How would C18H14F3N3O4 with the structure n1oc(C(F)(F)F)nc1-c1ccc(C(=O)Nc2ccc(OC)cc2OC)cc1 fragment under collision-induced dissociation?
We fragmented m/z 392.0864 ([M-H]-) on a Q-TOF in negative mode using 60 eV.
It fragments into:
strong (>30%): 142.041 136.997
medium (5-30%): 250.059 249.053 236.046 221.060 209.059 209.052 195.058 132.032 116.039
weak (<5%): 265.044 220.050 208.053 149.010 116.035
